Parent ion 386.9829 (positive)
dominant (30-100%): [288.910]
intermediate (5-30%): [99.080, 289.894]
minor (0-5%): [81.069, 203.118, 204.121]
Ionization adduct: [M+H]+
Top-ranked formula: C14H15BrN2O2S2
In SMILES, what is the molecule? s1cc(C(=O)NC2(C)CCOCC2)nc1-c1ccc(Br)s1
Instrument: Orbitrap ID-X
Energy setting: NCE 20%
